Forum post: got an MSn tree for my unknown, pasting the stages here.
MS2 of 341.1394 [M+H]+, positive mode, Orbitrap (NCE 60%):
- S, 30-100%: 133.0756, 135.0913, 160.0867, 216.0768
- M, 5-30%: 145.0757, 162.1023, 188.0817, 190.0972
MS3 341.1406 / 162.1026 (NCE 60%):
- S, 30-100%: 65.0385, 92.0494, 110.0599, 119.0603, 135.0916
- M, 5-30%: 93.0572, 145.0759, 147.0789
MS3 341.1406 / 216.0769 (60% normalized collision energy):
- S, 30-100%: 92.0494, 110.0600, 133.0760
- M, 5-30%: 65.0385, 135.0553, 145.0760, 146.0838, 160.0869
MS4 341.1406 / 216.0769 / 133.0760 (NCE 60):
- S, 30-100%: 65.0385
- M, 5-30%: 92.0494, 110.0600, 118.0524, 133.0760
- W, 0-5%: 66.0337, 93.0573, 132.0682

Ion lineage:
C18H18FN4O2+, minus C9H6FNO2 gives C9H12N3+
C18H18FN4O2+, minus C7H8FN gives C11H10N3O2+, minus C3HNO2 gives C8H9N2+
FORMULA	C18H17FN4O2
SMILES	Cc1ccn2c(=O)c(NC(=O)Nc3ccc(C)c(F)c3)c(C)nc2c1
